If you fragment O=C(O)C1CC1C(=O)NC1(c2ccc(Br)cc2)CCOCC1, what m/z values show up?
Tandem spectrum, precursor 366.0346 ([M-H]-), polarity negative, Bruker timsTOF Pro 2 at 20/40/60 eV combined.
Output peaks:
> 30 %: [322.0439 [C15H17BrNO2-] 366.0345 [C16H17BrNO4-]]
5–30 %: [78.9189 [Br-] 83.0503 [C5H7O-] 84.0458 [C4H6NO-] 136.0768 [C8H10NO-] 264.0025 [C12H11BrNO-]]
≤ 5 %: [154.9504 [C6H4Br-]]
